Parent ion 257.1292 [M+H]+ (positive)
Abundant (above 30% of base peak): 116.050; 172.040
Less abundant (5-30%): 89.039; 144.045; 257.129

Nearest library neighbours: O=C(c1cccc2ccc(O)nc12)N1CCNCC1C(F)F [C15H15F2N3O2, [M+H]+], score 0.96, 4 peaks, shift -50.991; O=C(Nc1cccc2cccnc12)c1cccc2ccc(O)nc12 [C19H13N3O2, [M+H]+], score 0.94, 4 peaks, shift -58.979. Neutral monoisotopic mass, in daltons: 256.1212. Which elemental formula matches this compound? C15H16N2O2. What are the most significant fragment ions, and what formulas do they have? 172.040 C10H6NO2+; 144.045 C9H6NO+; 116.050 C8H6N+. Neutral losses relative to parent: C5H11N (piperidine) to 172.040. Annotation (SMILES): O=C(c1cccc2ccc(O)nc12)N1CCCCC1. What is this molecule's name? 8-(piperidine-1-carbonyl)quinolin-2-ol. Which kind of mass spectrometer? Bruker timsTOF Pro 2. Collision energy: 20/40/60 eV combined. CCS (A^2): 157.0.
